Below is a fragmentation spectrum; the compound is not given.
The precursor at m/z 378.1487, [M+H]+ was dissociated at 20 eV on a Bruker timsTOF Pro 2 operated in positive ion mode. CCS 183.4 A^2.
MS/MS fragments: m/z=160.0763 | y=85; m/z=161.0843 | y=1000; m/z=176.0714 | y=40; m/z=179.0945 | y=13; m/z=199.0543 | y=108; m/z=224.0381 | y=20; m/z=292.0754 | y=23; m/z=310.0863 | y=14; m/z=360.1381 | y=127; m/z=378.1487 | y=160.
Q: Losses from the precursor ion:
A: H2O (water) to 360.1381
Q: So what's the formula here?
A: C18H23N3O4S
Q: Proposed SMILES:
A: CN(c1cccc(CCC(=O)O)c1)S(=O)(=O)c1cnn(C2CCCC2)c1
